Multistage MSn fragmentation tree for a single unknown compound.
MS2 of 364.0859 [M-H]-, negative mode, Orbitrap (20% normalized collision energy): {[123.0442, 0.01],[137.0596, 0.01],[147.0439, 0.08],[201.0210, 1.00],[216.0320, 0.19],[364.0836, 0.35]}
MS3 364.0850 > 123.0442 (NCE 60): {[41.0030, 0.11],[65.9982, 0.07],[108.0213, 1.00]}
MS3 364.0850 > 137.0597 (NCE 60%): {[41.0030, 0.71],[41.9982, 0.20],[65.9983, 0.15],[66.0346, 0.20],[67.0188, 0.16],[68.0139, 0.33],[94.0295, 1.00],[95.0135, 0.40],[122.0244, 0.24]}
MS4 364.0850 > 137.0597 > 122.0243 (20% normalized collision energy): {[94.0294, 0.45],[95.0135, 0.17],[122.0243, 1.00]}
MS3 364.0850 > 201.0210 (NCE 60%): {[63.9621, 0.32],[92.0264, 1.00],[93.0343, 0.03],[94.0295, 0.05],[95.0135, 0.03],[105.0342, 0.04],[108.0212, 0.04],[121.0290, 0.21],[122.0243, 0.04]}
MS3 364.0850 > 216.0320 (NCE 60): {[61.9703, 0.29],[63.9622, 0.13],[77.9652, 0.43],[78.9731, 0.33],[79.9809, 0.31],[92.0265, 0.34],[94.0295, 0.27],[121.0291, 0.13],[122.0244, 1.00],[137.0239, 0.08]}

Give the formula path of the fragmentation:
C17H18NO6S- -(C10H11NO4S)-> C7H7O2-
C17H18NO6S- -(C9H8O2)-> C8H10NO4S-
Molecular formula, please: C17H19NO6S. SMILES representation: COc1ccc(OC)c(S(=O)(=O)NC(Cc2ccccc2)C(=O)O)c1.
